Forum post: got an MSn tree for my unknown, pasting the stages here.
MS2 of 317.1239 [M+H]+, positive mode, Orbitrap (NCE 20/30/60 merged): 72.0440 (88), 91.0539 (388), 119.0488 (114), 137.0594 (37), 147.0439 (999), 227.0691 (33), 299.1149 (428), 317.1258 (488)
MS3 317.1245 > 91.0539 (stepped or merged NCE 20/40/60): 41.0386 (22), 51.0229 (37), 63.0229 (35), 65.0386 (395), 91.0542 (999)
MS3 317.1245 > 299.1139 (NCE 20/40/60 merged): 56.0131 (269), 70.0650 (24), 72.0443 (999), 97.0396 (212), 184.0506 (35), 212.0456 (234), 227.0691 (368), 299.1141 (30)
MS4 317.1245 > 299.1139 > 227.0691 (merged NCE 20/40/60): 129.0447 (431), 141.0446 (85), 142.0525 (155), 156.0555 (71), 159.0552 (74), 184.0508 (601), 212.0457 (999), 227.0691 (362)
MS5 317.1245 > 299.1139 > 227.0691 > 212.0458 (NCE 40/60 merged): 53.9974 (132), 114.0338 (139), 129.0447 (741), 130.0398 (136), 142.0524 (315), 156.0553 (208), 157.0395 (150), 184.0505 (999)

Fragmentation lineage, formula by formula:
C15H17N4O4+ -(C8H10N4O4)-> C7H7+
C15H17N4O4+ -(H2O)-> C15H15N4O3+
FORMULA: C15H16N4O4
NAME: 4-acetyl-N-[(4,6-dimethoxy-1,3,5-triazin-2-yl)methyl]benzamide
SMILES: COc1nc(CNC(=O)c2ccc(C(C)=O)cc2)nc(OC)n1
